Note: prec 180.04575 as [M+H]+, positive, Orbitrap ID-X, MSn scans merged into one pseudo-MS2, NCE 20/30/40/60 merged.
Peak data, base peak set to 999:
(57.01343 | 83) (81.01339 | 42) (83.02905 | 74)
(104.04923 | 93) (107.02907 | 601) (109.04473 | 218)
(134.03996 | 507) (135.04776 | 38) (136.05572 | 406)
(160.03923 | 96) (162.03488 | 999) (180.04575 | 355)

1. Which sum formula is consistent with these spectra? C9H6FNO2
2. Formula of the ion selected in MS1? C9H7FNO2+
3. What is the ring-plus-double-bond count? 7
4. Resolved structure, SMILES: O=C(O)c1c[nH]c2cccc(F)c12
5. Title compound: 4-FLUORO-1H-INDOLE-3-CARBOXYLIC ACID
